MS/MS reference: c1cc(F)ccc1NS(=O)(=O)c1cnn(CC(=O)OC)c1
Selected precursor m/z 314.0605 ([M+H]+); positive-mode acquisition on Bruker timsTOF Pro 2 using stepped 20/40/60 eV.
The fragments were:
#m/z  int
80.037  0.13
81.045  0.07
83.030  0.21
95.028  0.03
110.040  0.65
111.048  0.52
122.040  0.06
123.048  0.07
124.056  0.15
127.043  0.03
135.048  0.03
136.056  0.04
140.058  0.25
148.056  0.02
161.052  0.11
163.068  0.03
187.017  0.04
203.012  0.52
254.040  1.00
314.061  0.96
